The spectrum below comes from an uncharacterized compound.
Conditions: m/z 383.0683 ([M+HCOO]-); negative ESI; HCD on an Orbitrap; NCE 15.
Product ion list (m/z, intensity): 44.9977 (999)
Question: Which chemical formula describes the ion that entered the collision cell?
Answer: C16H17Cl2N4O3-
Question: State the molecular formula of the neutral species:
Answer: C15H16Cl2N4O
Question: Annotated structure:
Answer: n1ccn(C2CCN(C(=O)CCc3ccc(Cl)c(Cl)c3)C2)n1
